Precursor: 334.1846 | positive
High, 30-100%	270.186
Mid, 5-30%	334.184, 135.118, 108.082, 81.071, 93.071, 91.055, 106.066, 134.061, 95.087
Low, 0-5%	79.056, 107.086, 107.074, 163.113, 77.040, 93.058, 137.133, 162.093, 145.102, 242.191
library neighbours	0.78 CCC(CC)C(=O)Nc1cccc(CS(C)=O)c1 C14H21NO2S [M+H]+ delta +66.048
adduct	[M+H]+
neutral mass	333.1763
formula	C19H27NO2S
groups	amide; benzene ring
smiles	C[S+]([O-])Cc1cccc(NC(=O)C2CCC3CCCCC3C2)c1
instrument	Bruker timsTOF Pro 2
collision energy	stepped 20/40/60 eV
ccs	195.0
